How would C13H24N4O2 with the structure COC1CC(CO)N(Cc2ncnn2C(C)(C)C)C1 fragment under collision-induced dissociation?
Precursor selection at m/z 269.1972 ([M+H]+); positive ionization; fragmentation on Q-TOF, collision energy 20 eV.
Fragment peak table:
tall [30-100%]: [144.103 [C7H14NO2+] 213.135 [C9H17N4O2+]]
medium [5-30%]: [181.109 [C8H13N4O+] 269.198 [C13H25N4O2+]]
